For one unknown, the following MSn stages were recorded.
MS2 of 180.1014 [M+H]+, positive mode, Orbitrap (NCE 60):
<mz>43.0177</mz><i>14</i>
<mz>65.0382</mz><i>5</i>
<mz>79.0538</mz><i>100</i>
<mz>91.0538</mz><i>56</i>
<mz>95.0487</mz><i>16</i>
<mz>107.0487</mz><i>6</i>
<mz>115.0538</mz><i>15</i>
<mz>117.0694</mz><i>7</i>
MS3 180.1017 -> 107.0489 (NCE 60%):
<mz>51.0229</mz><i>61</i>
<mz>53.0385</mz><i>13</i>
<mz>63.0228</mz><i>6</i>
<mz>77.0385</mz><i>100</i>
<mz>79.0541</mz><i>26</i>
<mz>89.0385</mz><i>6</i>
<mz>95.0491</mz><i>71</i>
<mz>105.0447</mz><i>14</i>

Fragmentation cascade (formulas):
C10H14NO2+ -(C3H7NO)-> C7H7O+
Q: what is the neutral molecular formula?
C10H13NO2
Output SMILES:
CCC(N)(C(=O)O)c1ccccc1
Putative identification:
2-amino-2-phenylbutanoic acid
